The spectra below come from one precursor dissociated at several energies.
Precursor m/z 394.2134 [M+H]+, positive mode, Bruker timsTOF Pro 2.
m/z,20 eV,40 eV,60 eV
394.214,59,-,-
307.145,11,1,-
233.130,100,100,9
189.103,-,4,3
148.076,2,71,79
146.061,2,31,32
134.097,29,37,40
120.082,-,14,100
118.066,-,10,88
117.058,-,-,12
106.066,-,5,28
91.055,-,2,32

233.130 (C13H17N2O2+) dominates at low energy and 120.082 (C8H10N+) at high energy.
1. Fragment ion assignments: 307.145 C19H19N2O2+, 233.130 C13H17N2O2+, 148.076 C9H10NO+, 146.061 C9H8NO+, 134.097 C9H12N+, 120.082 C8H10N+, 118.066 C8H8N+, 117.058 C8H7N+
2. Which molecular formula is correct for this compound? C23H27N3O3
3. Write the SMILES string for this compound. c1cccc2c1N(C(=O)CNc1cccc(C(=O)N3CCOCC3)c1C)C(C)C2
4. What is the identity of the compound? 1-(2-methyl-2,3-dihydro-1H-indol-1-yl)-2-{[2-methyl-3-(morpholine-4-carbonyl)phenyl]amino}ethan-1-one
